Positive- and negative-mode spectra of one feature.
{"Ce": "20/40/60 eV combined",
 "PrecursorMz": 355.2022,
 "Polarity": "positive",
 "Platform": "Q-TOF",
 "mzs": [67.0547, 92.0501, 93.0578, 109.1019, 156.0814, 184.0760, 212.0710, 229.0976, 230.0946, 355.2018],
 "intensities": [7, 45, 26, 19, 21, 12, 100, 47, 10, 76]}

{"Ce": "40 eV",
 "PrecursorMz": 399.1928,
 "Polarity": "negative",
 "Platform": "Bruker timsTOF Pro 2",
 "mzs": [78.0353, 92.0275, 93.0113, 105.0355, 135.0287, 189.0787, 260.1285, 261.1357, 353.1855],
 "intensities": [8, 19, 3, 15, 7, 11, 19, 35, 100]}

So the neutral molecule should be 354.1949 from 355.2022 as [M+H]+; 354.1946 from 399.1928 as [M+HCOO]-.
FORMULA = C21H26N2O3
FRAGMENTS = from the [M+HCOO]- precursor, 353.1855 C21H25N2O3-; 260.1285 C15H18NO3-; 105.0355 C7H5O-; 92.0275 C6H4O-; 78.0353 C5H4N-
SMILES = CC(C)C1CC(NC(=O)c2cccc(OCc3cccnc3)c2)CCO1
